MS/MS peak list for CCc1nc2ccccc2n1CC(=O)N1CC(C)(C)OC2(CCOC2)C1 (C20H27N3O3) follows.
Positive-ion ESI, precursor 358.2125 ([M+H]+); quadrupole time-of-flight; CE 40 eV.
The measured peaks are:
83.049 = 6.9 <C5H7O+>
84.081 = 5.0 <C5H10N+>
98.097 = 9.3 <C6H12N+>
100.076 = 3.6 <C5H10NO+>
159.092 = 26.6 <C10H11N2+>
170.118 = 5.0 <C9H16NO2+>
184.134 = 19.5 <C10H18NO2+>
187.087 = 12.7 <C11H11N2O+>
358.213 = 100.0 <C20H28N3O3+>
